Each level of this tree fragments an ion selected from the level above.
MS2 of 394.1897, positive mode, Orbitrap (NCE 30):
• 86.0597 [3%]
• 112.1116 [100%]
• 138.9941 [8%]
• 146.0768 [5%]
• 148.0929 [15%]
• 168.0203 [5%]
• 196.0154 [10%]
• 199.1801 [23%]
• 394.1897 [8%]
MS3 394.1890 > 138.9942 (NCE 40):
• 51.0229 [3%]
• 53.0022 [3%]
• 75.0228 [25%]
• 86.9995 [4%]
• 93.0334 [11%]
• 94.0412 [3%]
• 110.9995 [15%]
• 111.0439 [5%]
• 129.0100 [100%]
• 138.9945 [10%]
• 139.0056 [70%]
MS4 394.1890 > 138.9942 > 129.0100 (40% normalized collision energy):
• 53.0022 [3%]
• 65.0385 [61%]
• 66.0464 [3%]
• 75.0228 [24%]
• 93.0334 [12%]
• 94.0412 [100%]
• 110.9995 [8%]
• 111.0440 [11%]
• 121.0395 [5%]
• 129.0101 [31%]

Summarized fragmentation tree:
C20H29ClN3O3+ -(C13H25N3O2)-> C7H4ClO+
adduct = [M+H]+
formula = C20H28ClN3O3
smiles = O=C(NCC(=O)N1CCC(CCN2CCOCC2)CC1)c1cccc(Cl)c1
